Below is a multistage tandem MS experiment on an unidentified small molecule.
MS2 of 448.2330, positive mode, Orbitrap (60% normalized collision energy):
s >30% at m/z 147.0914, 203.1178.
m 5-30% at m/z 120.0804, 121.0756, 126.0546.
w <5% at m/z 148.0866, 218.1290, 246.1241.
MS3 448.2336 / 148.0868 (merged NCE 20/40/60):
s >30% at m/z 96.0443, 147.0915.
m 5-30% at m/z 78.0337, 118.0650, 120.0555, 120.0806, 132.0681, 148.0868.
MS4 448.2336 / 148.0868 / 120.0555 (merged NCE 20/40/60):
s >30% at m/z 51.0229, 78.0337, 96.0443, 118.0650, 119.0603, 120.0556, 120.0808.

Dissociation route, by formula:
C25H30N5O3+, minus C17H20N2O3 gives C8H10N3+, minus C2H4 gives C6H6N3+
1. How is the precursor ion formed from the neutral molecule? [M+H]+
2. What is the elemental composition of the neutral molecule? C25H29N5O3
3. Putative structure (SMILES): CCC(=O)N1CCc2cc(N3CC(C(=O)N4CCN(c5ccccn5)CC4)CC3=O)ccc21
4. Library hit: 1-(1-PROPANOYL-2,3-DIHYDRO-1H-INDOL-5-YL)-4-[4-(PYRIDIN-2-YL)PIPERAZINE-1-CARBONYL]PYRROLIDIN-2-ONE
